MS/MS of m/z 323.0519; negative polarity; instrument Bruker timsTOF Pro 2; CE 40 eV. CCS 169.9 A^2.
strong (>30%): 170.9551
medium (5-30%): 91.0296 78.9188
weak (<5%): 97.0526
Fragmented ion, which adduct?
[M-H]-
Which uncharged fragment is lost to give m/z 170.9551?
C8H12N2O
Marker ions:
78.9188 = bromide
Composition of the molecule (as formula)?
C13H17BrN4O
Groups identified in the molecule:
secondary amine; urea; pyridine; piperidine; pyrrolidine; aryl bromide
Annotation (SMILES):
O=C(Nc1ccncc1Br)NC1CC2CCC(C1)N2
Q: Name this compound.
3-{8-azabicyclo[3.2.1]octan-3-yl}-1-(3-bromopyridin-4-yl)urea
